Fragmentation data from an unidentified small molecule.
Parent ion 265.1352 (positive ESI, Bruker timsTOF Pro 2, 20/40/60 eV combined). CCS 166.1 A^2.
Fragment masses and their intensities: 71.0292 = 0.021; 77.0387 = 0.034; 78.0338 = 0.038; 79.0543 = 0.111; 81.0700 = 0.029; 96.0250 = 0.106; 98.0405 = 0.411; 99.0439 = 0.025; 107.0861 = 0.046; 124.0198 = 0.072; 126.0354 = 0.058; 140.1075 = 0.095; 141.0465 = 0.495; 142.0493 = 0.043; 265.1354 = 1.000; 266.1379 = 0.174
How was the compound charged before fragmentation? [M+H]+. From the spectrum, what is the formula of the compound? C14H17FN2O2. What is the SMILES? O=C(NC1C2CCC(C2)C1CO)c1cncc(F)c1.
